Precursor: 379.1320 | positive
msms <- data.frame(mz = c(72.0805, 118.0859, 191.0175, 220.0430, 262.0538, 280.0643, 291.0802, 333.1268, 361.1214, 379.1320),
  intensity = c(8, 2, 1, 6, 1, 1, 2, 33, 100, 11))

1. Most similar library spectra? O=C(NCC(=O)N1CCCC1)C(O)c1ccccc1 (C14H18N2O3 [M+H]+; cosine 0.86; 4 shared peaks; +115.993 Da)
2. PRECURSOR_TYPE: [M+H]+
3. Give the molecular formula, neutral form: C18H22N2O5S
4. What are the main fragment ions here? 361.1214 C18H21N2O4S+; 333.1268 C17H21N2O3S+; 72.0805 C4H10N+
5. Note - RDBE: 9
6. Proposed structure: CC(C)(CNC(=O)CCNS(=O)(=O)c1ccc2ccccc2c1)C(=O)O
7. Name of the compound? 2,2-dimethyl-3-[3-(naphthalene-2-sulfonamido)propanamido]propanoic acid
8. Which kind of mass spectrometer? Orbitrap ID-X
9. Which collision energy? NCE 15
